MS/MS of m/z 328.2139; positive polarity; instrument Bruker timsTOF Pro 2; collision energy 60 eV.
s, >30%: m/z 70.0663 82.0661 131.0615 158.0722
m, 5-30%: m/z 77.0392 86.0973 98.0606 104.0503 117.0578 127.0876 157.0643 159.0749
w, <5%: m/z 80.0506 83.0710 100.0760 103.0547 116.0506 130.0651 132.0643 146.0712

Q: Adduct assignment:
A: [M+H]+
Q: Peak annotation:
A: 158.0722 C9H8N3+, 127.0876 C6H11N2O+, 82.0661 C5H8N+, 77.0392 C6H5+, 70.0663 C4H8N+
Q: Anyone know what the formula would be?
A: C18H25N5O
Q: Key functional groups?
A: amide, tertiary amine, benzene ring, pyrrolidine
Q: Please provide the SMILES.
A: CC(C)(C)NC(=O)C1CCCN1Cc1ncnn1-c1ccccc1
